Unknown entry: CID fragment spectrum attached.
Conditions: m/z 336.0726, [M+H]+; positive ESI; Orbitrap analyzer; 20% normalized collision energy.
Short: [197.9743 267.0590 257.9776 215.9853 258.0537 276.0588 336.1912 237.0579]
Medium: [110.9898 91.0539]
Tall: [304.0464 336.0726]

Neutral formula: C16H17NO3S2. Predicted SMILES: COC(=O)c1c(NC(=O)c2cccs2)sc2c1CCC(C)C2.
